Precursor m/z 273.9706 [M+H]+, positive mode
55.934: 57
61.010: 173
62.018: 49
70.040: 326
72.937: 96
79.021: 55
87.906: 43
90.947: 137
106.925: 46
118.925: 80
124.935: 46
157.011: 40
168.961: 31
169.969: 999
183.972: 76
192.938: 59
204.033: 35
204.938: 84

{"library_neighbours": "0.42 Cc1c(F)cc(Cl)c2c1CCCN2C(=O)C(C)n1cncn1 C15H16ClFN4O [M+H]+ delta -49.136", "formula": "C10H6Cl3N3", "smiles": "ClC(=Cn1cncn1)c1ccc(Cl)cc1Cl", "name": "Loreclezole", "instrument": "Orbitrap ID-X", "collision_energy": "NCE 60"}
